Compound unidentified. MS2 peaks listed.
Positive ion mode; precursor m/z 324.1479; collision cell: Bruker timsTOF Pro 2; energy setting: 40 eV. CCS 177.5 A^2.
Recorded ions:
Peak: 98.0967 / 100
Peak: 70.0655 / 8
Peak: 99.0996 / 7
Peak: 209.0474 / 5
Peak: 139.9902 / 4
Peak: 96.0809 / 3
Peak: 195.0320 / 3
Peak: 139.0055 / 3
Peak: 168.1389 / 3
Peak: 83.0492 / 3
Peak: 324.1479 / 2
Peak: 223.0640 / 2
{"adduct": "[M+H]+", "formula": "C16H22ClN3O2", "groups": "amide, tertiary amine, pyridine, piperidine, aryl chloride", "smiles": "O=C(NC1CCN(CC2CCOC2)CC1)c1cc(Cl)ccn1"}
